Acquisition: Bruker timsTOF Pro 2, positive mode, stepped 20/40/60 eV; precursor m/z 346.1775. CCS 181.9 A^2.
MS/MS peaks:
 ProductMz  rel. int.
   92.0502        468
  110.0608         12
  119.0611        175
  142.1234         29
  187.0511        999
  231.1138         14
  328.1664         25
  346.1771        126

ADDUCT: [M+H]+
CANDIDATE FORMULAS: C13H26F3N3O2S (+1.3 ppm), C11H23N9O2S (+2.0 ppm), C18H23N3O4 (+4.0 ppm), C14H29ClFNO5 (-4.7 ppm); 48 CHNOPSFCl formulas within 10 ppm
FORMULA: C18H23N3O4
PRECURSOR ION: C18H24N3O4+
FRAGMENTS: 187.0511 C10H7N2O2+, 119.0611 C7H7N2+, 92.0502 C6H6N+
GROUPS: amide; methoxy; pyridine; morpholine; pyrimidine
SMILES: CC1(C)CN(C(=O)c2cnc3cc(C)ccn3c2=O)CC(COC)O1
